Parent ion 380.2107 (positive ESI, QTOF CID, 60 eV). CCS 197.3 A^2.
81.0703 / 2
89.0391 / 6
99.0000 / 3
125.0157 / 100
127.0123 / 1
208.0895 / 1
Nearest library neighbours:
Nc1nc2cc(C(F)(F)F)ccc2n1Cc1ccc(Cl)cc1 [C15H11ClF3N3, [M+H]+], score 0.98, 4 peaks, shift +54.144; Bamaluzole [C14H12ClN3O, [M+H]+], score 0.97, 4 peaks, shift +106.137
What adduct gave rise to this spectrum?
[M+H]+
From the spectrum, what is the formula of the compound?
C20H30ClN3O2
Assigned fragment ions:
125.0157 C7H6Cl+, 89.0391 C7H5+
Assigned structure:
CC(C)CCC(=O)NCC(=O)NC1CCN(Cc2ccc(Cl)cc2)CC1
Name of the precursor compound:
N-[({1-[(4-chlorophenyl)methyl]piperidin-4-yl}carbamoyl)methyl]-4-methylpentanamide
